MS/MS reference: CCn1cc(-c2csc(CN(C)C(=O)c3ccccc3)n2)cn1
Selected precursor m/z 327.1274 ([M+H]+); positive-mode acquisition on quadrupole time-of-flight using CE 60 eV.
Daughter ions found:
peak_mz | I
152.0411 | 100
151.0327 | 3
137.0179 | 22
124.0097 | 91
123.0018 | 3
110.0067 | 7
105.0343 | 37
96.9991 | 14
93.0458 | 3
77.0400 | 53
